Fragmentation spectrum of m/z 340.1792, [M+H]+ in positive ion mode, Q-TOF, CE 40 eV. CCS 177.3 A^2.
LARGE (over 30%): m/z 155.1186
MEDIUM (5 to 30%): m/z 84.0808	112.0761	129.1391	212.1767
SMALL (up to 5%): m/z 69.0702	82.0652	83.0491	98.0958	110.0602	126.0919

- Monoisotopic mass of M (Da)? 339.1714
- Any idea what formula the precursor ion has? C17H27ClN3O2+
- Proposed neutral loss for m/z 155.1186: C9H12ClNO
- Proposed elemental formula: C17H26ClN3O2
- how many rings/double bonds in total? 6
- What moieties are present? tertiary amine; urea; benzene ring; pyrrolidine; aryl chloride
- Propose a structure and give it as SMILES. Clc1ccc(OC(C)CNC(=O)N2CCC(CN(C)C)C2)cc1
